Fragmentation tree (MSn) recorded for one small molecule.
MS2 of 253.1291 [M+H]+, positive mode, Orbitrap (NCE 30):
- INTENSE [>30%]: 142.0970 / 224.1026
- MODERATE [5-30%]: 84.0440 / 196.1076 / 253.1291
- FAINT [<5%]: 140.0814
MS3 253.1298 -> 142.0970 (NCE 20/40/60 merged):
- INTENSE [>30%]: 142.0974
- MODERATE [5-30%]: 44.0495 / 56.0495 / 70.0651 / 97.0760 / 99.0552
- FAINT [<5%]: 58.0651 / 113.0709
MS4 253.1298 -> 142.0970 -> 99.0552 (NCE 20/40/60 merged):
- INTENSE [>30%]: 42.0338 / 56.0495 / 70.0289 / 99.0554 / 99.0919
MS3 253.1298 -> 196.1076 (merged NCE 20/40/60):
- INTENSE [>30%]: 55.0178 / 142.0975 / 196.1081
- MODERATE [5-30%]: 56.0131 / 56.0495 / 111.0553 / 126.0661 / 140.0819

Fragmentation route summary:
C11H17N4O3+ -(C5H5NO2)-> C6H12N3O+ -(C2H5N)-> C4H7N2O+
C11H17N4O3+ -(C2H3NO)-> C9H14N3O2+
Formula	C11H16N4O3
Smiles	O=C1CC(C(=O)N2CCN3C(=O)NCC3C2)CN1
